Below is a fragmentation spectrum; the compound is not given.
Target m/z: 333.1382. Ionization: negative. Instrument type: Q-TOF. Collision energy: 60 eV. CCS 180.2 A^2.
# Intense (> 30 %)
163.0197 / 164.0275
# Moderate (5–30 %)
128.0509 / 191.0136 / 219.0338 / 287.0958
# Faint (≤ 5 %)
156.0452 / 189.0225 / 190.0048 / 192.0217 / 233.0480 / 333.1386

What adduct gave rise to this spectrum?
[M-H]-
Best-matching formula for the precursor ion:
C18H22ClN2O2-
Give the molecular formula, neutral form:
C18H23ClN2O2
Sum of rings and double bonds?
8
Write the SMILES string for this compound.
c1c(Cl)ccc2[nH]c(C)c(C(=O)N3CCCC(CC)(CO)C3)c12
